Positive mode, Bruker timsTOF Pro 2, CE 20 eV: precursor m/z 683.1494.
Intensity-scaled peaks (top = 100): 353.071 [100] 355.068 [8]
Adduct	[2M+Na]+
Neutral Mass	330.0805
Formula	C14H19ClN2O3S
